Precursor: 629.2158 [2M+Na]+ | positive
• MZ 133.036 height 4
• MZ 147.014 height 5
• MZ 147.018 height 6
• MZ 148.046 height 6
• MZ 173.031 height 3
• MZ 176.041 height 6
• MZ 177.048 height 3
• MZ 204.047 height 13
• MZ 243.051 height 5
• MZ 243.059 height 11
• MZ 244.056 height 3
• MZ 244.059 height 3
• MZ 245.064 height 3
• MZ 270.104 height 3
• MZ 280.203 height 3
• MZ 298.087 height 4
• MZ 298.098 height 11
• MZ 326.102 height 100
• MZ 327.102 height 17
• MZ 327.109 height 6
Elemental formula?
C14H14FN5O2
Candidate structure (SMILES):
NC(=O)Cn1cc(C(=O)N2CCC2c2ccccc2F)nn1
MS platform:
Bruker timsTOF Pro 2
Which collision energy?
40 eV
Collision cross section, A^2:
246.0
